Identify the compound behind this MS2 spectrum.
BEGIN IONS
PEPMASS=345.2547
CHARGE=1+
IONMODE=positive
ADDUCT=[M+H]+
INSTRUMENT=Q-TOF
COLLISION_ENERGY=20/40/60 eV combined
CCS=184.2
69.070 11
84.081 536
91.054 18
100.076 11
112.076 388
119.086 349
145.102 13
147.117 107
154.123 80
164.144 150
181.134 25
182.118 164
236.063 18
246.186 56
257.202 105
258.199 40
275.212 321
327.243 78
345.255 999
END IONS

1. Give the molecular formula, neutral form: C21H32N2O2
2. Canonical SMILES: c1(C)ccc(CCCNC(=O)C2CCCN(C(=O)C(C)C)C2)c(C)c1
